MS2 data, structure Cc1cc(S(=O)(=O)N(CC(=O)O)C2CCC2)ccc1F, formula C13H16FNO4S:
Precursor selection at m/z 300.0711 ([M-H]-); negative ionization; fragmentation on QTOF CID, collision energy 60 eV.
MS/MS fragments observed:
109.0454; 100.0
173.0079; 9.2
125.0410; 6.5
63.9614; 2.4
Ion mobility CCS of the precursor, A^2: 175.6
